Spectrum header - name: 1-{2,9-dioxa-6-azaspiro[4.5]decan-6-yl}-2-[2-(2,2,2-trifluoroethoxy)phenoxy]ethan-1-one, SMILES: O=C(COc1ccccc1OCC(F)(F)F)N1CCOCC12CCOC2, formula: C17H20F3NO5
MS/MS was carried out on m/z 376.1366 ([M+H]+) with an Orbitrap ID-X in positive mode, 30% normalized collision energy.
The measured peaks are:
- high [over 30%]: 113.0833 [C6H11NO+] / 185.1048 [C9H15NO3+]
- mid [5 to 30%]: 83.0489 [C5H7O+] / 112.0755 [C6H10NO+] / 140.0706 [C7H10NO2+] / 141.0783 [C7H11NO2+] / 144.1019 [C7H14NO2+] / 154.0862 [C8H12NO2+] / 376.1376 [C17H21F3NO5+]
- low [up to 5%]: 71.0726 [C4H9N+] / 97.0521 [C5H7NO+] / 99.0677 [C5H9NO+] / 126.0908 [C7H12NO+] / 128.0702 [C6H10NO2+] / 156.0655 [C7H10NO3+] / 156.1018 [C8H14NO2+] / 193.0472 [C8H8F3O2+] / 205.0475 [C9H8F3O2+] / 276.0851 [C12H13F3NO3+]
